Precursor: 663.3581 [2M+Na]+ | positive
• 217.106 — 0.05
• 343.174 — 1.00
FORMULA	C16H24N4O3
PRECURSOR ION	C32H48N8NaO6+
SMILES	O=C(NC1CCCN(c2ncc[nH]c2=O)C1)C1(O)CCCCC1
NAME	1-hydroxy-N-[1-(3-oxo-3,4-dihydropyrazin-2-yl)piperidin-3-yl]cyclohexane-1-carboxamide
INSTRUMENT	Bruker timsTOF Pro 2
COLLISION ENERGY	60 eV
CCS	253.0
